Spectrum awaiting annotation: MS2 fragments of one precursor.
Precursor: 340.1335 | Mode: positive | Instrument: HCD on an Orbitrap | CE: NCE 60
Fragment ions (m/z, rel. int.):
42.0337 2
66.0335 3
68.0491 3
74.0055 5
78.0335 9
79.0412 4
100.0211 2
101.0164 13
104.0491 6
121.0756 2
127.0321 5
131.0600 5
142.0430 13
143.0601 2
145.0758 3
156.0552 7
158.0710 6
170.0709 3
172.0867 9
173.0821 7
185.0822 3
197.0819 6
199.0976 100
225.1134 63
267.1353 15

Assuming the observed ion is [M+H]+, M is 340.1335 - 1.0073 = 339.1262 Da.
Q: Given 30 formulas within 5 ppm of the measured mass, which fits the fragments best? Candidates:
C16H17N7S -1.2 ppm, 100%
C15H21N3O4S +2.8 ppm, 92%
C13H18FN7OS -4.5 ppm, 100%
Coverage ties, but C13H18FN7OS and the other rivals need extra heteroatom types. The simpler C16H17N7S is right (-1.2 ppm; RDBE 12).
Candidate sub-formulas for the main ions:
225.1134 C13H13N4+, loss of C3H5N3S
199.0976 C11H11N4+, loss of C5H7N3S
173.0821 C9H9N4+, loss of C7H9N3S
156.0552 C9H6N3+, loss of C7H12N4S
142.0430 C5H8N3S+, loss of C11H10N4
101.0164 C3H5N2S+, loss of C13H13N5
78.0335 C5H4N+, loss of C11H14N6S
Structural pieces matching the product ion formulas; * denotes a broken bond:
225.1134 *CCN(CC*)c1ccc(-c2cccnc2)nn1
173.0821 *N(*)c1ccc(-c2cccnc2)nn1
156.0552 *c1ccc(-c2cccnc2)nn1
101.0164 *c1nc(C)ns1
The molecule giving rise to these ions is Cc1nsc(N2CCN(c3ccc(-c4cccnc4)nn3)CC2)n1 (C16H17N7S).
